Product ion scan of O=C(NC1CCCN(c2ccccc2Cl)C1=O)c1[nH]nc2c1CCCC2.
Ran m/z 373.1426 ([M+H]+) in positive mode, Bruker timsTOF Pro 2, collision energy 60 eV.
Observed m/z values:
77.040 : 6 = C6H5+
94.066 : 5
111.000 : 7 = C6H4Cl+
121.040 : 5 = C6H5N2O+
130.066 : 4 = C9H8N+
138.011 : 32 = C7H5ClN+
140.027 : 12 = C7H7ClN+
144.082 : 3 = C10H10N+
145.090 : 2 = C10H11N+
148.088 : 2 = C8H10N3+
149.072 : 100 = C8H9N2O+
178.042 : 4 = C10H9ClN+
180.058 : 54 = C10H11ClN+
Collision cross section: 189.6
